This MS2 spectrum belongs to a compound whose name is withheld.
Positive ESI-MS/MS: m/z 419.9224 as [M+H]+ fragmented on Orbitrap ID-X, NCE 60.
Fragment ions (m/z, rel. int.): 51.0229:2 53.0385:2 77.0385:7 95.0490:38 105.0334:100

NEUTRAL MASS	418.9157
PRECURSOR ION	C17H12Br2NO2+
FRAGMENTS	105.0334 C7H5O+, 95.0490 C6H7O+, 77.0385 C6H5+
FORMULA	C17H11Br2NO2
SMILES	Cc1ccc2c(Br)cc(Br)c(OC(=O)c3ccccc3)c2n1
NAME	Broxaldine
